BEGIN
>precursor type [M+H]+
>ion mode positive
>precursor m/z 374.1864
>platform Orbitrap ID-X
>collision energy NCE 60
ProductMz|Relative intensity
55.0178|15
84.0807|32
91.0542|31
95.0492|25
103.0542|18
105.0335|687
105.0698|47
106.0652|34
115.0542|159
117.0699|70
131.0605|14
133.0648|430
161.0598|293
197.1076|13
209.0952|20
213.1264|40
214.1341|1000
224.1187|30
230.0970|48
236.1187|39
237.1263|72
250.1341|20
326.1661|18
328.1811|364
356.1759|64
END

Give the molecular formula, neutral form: C23H23N3O2. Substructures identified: amide, ketone, benzene ring, imidazole. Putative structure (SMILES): C1CCn2cc(-c3ccccc3NC(=O)CCC(=O)c3ccccc3)nc2C1.
